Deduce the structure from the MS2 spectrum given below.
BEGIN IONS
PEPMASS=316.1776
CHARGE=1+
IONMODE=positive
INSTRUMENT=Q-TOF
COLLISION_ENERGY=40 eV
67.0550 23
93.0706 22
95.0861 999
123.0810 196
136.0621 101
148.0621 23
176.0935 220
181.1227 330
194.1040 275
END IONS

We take [M+H]+, so the intact neutral weighs 316.1776 - 1.0073 = 315.1703 Da.
Of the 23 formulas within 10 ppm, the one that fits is C16H21N5O2 (+2.5 ppm, RDBE 9).
Breaking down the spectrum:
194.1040 C8H12N5O+, loss of C8H10O
181.1227 C11H17O2+, loss of C5H5N5
176.0935 C8H10N5+, loss of C8H12O2
123.0810 C8H11O+, loss of C8H11N5O
95.0861 C7H11+, loss of C9H11N5O2
Give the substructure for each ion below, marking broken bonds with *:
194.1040 *OCCCn1cnc2c(N)ncnc21
181.1227 *CCCOC(=O)C1CC2CCC1C2
176.0935 *CCCn1cnc2c(N)ncnc21
123.0810 *C(=O)C1CC2CCC1C2
Structure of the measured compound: 3-(6-amino-9H-purin-9-yl)propyl bicyclo[2.2.1]heptane-2-carboxylate, C16H21N5O2, Nc1ncnc2c1ncn2CCCOC(=O)C1CC2CCC1C2.
